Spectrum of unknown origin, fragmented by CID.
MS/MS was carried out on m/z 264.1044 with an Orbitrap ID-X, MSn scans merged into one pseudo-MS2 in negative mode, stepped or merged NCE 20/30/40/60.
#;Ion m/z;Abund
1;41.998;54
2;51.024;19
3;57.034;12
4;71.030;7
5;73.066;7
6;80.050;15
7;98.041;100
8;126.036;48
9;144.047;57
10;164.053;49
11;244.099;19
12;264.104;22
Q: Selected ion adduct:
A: [M-H]-
Q: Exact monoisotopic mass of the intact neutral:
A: 265.1126
Q: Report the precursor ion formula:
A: C11H16F2NO4-
Q: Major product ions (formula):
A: 244.099 C11H15FNO4-, 164.053 C6H8F2NO2-, 144.047 C6H7FNO2-, 126.036 C6H5FNO-, 98.041 C5H5FN-, 80.050 C5H6N-, 51.024 C4H3-, 41.998 CNO-
Q: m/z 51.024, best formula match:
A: C4H3-
Q: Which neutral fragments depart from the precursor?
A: FH (hydrogen fluoride) to 244.099, C5H8O2 (a Boc group, as isobutene + CO2) to 164.053
Q: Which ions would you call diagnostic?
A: 41.998 = cyanate
Q: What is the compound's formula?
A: C11H17F2NO4
Q: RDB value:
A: 3
Q: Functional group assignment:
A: carboxylic acid, carbamate, pyrrolidine
Q: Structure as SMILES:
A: CC(C)(C)OC(=O)N1CC(F)(F)CC1(C)C(=O)O
